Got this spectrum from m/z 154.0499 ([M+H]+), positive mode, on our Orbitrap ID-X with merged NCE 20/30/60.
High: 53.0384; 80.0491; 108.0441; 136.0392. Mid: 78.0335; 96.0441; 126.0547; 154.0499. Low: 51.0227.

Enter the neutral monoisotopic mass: 153.0426. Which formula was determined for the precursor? C7H8NO3+. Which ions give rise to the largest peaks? 136.0392 C7H6NO2+, 126.0547 C6H8NO2+, 108.0441 C6H6NO+, 96.0441 C5H6NO+, 80.0491 C5H6N+. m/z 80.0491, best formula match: C5H6N+. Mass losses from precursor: H2O (water) to 136.0392, CO (carbon monoxide) to 126.0547, CH2O2 (formic acid (or H2O + CO)) to 108.0441. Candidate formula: C7H7NO3. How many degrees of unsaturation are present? 5. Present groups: carboxylic acid; pyridine. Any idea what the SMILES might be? O=C(O)Cn1ccccc1=O.
